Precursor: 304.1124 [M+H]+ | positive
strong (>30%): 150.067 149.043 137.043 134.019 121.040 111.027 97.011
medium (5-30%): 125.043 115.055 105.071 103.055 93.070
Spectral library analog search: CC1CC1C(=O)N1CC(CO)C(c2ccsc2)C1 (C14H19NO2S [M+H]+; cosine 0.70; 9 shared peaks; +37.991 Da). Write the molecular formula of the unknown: C15H17N3O2S. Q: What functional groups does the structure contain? amide; thiophene. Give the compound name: 6-methyl-N-({4-methyl-4H,6H,7H-thieno[3,2-c]pyran-4-yl}methyl)pyridazine-3-carboxamide. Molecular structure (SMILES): Cc1ccc(C(=O)NCC2(C)OCCc3sccc32)nn1. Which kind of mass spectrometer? Bruker timsTOF Pro 2. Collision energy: 40 eV. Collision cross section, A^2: 166.5.
